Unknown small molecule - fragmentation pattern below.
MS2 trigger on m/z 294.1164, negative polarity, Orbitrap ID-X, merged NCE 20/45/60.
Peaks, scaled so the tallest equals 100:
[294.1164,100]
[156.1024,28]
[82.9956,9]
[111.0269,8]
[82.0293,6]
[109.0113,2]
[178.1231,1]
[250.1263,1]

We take [M-H]-, so the intact neutral weighs 294.1164 + 1.0073 = 295.1237 Da.
9 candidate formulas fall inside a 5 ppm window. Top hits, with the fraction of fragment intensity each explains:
C9H22N5O2PS +1.7 ppm, 100%
C15H21NO3S -1.8 ppm, 100%
C8H18FN7O2S +3.4 ppm, 98%
C8H21N7OS2 -4.1 ppm, 95%
Parsimony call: C15H21NO3S (-1.8 ppm, RDBE 6) beats C9H22N5O2PS, which covers the fragments equally but needs more heteroatom kinds.
Explained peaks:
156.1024 C8H14NO2-, loss of C7H6OS
111.0269 C6H7S-, loss of C9H13NO3
82.9956 C4H3S-, loss of C11H17NO3
82.0293 C4H4NO-, loss of C11H16O2S
Parts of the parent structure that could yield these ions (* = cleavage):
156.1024 *N1CCC(CCC(=O)O)CC1
111.0269 *CCc1cccs1
82.9956 *c1cccs1
This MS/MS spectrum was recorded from O=C(O)CCC1CCN(C(=O)CCc2cccs2)CC1, which has the formula C15H21NO3S.
